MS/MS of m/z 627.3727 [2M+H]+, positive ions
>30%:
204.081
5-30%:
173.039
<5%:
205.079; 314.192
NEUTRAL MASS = 313.1824
FORMULA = C15H27N3O2S
SMILES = C1CC(N(C)S(=O)(=O)c2cn(CC)c(C)n2)CCC1(C)C
INSTRUMENT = Bruker timsTOF Pro 2
COLLISION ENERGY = 60 eV
CCS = 250.7
